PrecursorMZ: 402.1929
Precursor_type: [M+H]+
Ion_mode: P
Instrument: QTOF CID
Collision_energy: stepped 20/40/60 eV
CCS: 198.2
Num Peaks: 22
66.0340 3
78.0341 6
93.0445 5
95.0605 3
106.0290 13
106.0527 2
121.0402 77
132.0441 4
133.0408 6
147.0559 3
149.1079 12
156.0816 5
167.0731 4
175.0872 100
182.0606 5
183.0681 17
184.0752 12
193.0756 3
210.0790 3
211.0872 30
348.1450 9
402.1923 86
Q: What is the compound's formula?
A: C23H23N5O2
Q: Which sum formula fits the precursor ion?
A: C23H24N5O2+
Q: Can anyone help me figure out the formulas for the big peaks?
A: 348.1450 C19H18N5O2+, 211.0872 C13H11N2O+, 175.0872 C10H11N2O+, 149.1079 C9H13N2+, 133.0408 C7H5N2O+, 121.0402 C6H5N2O+, 106.0290 C6H4NO+, 78.0341 C5H4N+
Q: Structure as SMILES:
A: O=C(NCc1cccc(NC(=O)c2ccncc2)c1)c1ccc(NCC2CC2)nc1
